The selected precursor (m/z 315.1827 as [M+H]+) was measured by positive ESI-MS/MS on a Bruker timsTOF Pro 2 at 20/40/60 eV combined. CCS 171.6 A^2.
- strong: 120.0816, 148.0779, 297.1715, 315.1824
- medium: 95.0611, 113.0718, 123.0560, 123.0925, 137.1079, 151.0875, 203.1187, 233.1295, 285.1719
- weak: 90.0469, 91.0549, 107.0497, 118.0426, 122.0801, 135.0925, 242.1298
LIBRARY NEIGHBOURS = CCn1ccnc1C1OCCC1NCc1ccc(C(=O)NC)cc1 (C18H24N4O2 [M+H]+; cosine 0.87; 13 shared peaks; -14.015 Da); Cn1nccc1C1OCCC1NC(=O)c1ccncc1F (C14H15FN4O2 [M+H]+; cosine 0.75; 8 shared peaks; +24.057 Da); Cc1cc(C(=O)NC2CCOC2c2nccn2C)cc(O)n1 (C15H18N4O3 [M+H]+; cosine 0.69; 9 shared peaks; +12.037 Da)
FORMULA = C17H22N4O2
FRAGMENTS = 297.1715 C17H21N4O+; 148.0779 C9H10NO+; 120.0816 C8H10N+
SMILES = CNC(=O)c1ccc(CNC2CCOC2c2nccn2C)cc1
